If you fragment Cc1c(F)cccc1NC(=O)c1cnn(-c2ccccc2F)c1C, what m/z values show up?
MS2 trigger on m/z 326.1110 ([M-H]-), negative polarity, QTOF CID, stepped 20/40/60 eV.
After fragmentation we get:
data = [(90.0362, 0.10), (95.0308, 0.03), (110.0416, 0.98), (124.0567, 0.19), (154.0534, 0.17), (155.0617, 1.00), (175.0676, 0.61), (326.1120, 0.96)]
CCS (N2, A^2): 179.8
